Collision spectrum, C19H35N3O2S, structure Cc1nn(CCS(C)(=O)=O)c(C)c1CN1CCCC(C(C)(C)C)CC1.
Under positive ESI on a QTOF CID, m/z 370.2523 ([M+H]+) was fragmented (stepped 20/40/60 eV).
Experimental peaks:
121.077|7 C7H9N2+
135.092|35 C8H11N2+
215.086|100
370.253|3 C19H36N3O2S+
Ion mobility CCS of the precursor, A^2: 187.5
